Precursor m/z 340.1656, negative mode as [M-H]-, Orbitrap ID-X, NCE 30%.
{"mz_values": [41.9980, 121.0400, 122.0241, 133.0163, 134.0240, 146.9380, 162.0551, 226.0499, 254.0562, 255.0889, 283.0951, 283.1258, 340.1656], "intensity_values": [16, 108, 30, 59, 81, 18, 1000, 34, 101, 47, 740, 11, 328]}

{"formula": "C19H23N3O3", "smiles": "c1(OCC)cc(C=NNC(=O)c2cccnc2)ccc1OCCCC"}
